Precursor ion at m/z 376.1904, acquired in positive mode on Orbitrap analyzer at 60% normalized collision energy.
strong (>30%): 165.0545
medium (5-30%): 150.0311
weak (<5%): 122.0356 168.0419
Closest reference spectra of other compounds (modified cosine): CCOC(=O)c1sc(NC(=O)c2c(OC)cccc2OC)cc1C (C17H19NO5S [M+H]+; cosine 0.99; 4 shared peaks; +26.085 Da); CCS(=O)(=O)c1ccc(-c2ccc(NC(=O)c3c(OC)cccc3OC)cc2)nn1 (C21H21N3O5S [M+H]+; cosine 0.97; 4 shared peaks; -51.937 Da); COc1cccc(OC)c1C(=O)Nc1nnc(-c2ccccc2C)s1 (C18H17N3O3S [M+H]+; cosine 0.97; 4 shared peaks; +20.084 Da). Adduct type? [M+H]+. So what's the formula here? C24H25NO3. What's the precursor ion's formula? C24H26NO3+. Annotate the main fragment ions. 165.0545 C9H9O3+; 150.0311 C8H6O3+; 122.0356 C7H6O2+. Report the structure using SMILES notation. COc1cccc(OC)c1C(=O)NCCC(c1ccccc1)c1ccccc1. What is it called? N-(3,3-diphenylpropyl)-2,6-dimethoxybenzamide.
